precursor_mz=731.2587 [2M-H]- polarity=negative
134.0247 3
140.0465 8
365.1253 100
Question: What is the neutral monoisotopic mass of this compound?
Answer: 366.1328
Question: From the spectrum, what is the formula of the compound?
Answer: C19H18N4O4
Question: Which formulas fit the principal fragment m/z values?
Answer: 365.1253 C19H17N4O4-, 140.0465 C5H6N3O2-
Question: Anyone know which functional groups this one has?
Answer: amide; phenol; nitro; benzene ring; pyrazole
Question: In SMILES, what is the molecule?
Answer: Cc1nn(Cc2ccc(C(=O)Nc3ccccc3O)cc2)c(C)c1[N+](=O)[O-]
Question: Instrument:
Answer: Bruker timsTOF Pro 2
Question: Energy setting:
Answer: stepped 20/40/60 eV
Question: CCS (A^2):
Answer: 260.7
